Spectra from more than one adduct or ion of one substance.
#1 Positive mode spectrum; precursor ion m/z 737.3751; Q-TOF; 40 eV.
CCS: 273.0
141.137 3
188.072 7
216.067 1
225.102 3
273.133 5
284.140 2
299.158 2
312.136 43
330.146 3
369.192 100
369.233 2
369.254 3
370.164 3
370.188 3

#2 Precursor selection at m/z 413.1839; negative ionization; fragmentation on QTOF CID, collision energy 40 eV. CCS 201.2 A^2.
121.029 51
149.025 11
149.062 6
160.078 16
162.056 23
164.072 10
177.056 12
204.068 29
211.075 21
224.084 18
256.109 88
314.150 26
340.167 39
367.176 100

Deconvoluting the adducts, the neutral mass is 368.1839 from 737.3751 as [2M+H]+, 368.1857 from 413.1839 as [M+HCOO]-.
Q: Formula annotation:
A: C20H24N4O3
Q: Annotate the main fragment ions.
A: from the [M+HCOO]- precursor, 367.176 C20H23N4O3-; 340.167 C19H22N3O3-; 314.150 C17H20N3O3-; 256.109 C14H14N3O2-; 204.068 C11H10NO3-
Q: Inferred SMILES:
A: CCn1cc(C2CN(C(=O)c3ccc(C(=O)NC4CC4)cc3)CCO2)cn1
